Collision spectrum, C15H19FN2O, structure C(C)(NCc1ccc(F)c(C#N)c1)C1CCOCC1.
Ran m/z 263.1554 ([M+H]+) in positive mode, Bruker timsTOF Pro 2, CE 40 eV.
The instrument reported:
above 30% of base peak | 134.0407
5-30% | 95.0861 67.0543 69.0699 107.0297 151.0671 93.0706
below 5% | 83.0857 71.0497 113.0969
